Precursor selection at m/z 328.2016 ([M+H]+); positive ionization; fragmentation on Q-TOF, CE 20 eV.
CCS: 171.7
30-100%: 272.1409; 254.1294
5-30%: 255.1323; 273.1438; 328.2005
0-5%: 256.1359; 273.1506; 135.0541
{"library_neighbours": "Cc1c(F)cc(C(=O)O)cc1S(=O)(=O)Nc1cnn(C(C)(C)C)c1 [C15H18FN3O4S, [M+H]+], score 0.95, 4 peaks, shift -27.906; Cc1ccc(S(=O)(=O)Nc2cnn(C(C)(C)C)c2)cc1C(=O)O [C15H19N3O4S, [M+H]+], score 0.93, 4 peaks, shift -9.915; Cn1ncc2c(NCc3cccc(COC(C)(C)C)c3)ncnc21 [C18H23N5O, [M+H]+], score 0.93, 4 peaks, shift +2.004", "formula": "C19H25N3O2", "fragments": "272.1409 C15H18N3O2+; 254.1294 C15H16N3O+", "smiles": "CC(C)(C)OCc1cccc(CNC(=O)NCc2ccncc2)c1", "name": "3-({3-[(tert-butoxy)methyl]phenyl}methyl)-1-[(pyridin-4-yl)methyl]urea"}
